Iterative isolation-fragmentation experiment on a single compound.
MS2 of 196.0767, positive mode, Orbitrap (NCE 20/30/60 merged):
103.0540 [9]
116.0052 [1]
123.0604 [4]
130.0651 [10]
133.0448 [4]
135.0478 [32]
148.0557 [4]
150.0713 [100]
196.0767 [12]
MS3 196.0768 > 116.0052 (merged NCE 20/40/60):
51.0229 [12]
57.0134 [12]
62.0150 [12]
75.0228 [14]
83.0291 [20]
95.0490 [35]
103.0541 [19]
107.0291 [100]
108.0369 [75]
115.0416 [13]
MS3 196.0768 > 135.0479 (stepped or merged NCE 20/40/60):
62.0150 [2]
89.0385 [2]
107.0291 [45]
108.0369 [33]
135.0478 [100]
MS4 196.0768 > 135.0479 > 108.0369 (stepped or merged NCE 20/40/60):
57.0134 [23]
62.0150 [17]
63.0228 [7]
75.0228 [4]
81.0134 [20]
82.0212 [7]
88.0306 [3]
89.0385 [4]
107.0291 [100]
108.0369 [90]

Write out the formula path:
C10H11FNO2+ -(C2H10NO2)-> C8HF+
C10H11FNO2+ -(C2H5O2)-> C8H6FN+ -(CHN)-> C7H5F+
adduct	[M+H]+
formula	C10H10FNO2
name	7-fluoro-1,2,3,4-tetrahydroquinoline-4-carboxylic acid
smiles	O=C(O)C1CCNc2cc(F)ccc21
